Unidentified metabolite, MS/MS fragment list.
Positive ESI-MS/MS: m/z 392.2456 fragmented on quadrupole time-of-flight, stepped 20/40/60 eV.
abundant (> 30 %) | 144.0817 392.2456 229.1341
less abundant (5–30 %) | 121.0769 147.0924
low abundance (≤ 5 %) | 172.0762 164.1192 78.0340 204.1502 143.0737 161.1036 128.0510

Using [M+H]+, the arithmetic 392.2456 - 1.0073 gives 391.2383 Da for M.
Mass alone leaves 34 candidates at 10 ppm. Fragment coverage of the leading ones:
C20H30FN5O2 -0.1 ppm, 100%
C21H34N3O2P -1.4 ppm, 99%
C23H29N5O +2.8 ppm, 99%
Result: C23H29N5O (+2.8 ppm, RDBE 12). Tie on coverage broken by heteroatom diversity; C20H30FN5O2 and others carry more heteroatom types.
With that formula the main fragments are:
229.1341 C14H17N2O+, loss of C9H13N3
172.0762 C11H10NO+, loss of C12H20N4
147.0924 C9H11N2+, loss of C14H19N3O
144.0817 C10H10N+, loss of C13H20N4O
121.0769 C7H9N2+, loss of C16H21N3O
Parts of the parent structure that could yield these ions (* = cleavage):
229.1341 *CC(C)NC(=O)Cc1cn(C)c2ccccc12
172.0762 *C(=O)Cc1cn(C)c2ccccc12
147.0924 *CCN(CC*)c1ccccn1
144.0817 *Cc1cn(C)c2ccccc12
So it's CC(CN1CCN(c2ccccn2)CC1)NC(=O)Cc1cn(C)c2ccccc12, which fits C23H29N5O.
